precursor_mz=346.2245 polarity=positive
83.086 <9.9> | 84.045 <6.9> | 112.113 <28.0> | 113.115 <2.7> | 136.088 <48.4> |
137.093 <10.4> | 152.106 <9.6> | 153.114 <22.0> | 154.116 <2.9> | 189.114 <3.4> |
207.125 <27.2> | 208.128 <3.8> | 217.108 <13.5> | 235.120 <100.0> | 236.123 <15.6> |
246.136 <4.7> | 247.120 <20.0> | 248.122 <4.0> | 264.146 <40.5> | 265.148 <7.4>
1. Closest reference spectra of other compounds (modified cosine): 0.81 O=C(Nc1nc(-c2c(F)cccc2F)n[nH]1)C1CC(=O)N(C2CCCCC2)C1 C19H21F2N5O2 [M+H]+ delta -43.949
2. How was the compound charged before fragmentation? [M+H]+
3. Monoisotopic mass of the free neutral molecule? 345.2165
4. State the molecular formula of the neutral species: C18H27N5O2
5. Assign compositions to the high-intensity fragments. 264.146 C12H18N5O2+; 235.120 C11H15N4O2+; 136.088 C7H10N3+
6. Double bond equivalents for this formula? 8
7. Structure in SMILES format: CN(C)c1nccc(CNC(=O)C2CC(=O)N(C3CCCCC3)C2)n1
8. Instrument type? Bruker timsTOF Pro 2
9. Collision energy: 40 eV
10. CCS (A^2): 184.4
